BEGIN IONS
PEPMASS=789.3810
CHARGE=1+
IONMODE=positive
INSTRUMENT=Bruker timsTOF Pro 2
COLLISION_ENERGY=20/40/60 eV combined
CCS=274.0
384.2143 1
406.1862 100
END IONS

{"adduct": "[2M+Na]+", "neutral_mass": "383.1957", "formula": "C20H25N5O3"}
